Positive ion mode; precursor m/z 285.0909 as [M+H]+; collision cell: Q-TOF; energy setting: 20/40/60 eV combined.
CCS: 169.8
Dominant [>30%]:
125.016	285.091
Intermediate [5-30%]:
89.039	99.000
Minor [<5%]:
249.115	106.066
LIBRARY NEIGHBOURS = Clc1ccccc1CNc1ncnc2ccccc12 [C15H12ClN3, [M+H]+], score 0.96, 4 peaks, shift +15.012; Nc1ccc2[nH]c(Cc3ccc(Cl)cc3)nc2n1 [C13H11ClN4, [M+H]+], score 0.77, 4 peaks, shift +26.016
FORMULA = C15H13ClN4
NEUTRAL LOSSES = ClH (hydrogen chloride) to 249.115
DIAGNOSTIC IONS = 125.016 = chlorobenzyl
SMILES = Nc1nc(NCc2ccc(Cl)cc2)c2ccccc2n1
